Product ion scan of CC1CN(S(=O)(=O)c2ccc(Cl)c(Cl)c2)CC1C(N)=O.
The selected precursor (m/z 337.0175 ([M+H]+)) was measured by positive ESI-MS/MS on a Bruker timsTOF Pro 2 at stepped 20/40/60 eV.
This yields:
peak_list = [
    (319.992, 30, "C12H12Cl2NO3S+"),
    (291.997, 56, "C11H12Cl2NO2S+"),
    (172.967, 21),
    (144.961, 100, "C6H3Cl2+"),
    (108.984, 32, "C6H2Cl+")
]
Collision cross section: 171.5
